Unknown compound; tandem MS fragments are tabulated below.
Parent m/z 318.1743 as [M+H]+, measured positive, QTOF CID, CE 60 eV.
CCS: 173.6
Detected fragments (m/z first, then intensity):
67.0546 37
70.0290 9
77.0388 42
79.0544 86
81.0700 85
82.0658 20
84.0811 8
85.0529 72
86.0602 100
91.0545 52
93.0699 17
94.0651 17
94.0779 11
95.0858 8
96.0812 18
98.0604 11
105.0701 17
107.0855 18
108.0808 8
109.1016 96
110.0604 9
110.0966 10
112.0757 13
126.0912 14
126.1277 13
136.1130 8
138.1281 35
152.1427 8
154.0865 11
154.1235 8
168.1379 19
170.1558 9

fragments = 109.1016 C8H13+; 91.0545 C7H7+; 86.0602 C4H8NO+; 85.0529 C4H7NO+; 81.0700 C6H9+; 79.0544 C6H7+; 77.0388 C6H5+; 67.0546 C5H7+
formula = C15H27NO4S
rdbe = 3
groups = amide; morpholine
smiles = CC(C)S(=O)(=O)CC(=O)N1CCOC2(CCCCCC2)C1
